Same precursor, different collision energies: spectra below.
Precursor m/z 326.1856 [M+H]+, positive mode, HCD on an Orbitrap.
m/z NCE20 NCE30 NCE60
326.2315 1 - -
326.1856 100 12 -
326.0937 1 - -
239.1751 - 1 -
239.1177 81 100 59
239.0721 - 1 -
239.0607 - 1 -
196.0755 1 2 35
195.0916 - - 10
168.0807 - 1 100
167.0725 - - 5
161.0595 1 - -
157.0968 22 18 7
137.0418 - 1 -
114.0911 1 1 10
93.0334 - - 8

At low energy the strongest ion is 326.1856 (C19H24N3O2+), but at high energy 168.0807 (C12H10N+) outgrows it.
1. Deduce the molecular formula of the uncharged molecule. C19H23N3O2
2. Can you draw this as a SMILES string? c1(N(C(=O)NCCN2CCOCC2)c2ccccc2)ccccc1
3. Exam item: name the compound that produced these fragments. 3-(2-morpholinoethyl)-1,1-diphenylurea
